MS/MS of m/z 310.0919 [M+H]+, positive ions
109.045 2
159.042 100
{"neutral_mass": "309.0837", "formula": "C13H10F3N5O", "smiles": "Cn1nnc2c(=O)n(Cc3ccc(C(F)(F)F)cc3)cnc21", "instrument": "Orbitrap ID-X", "collision_energy": "NCE 45%"}
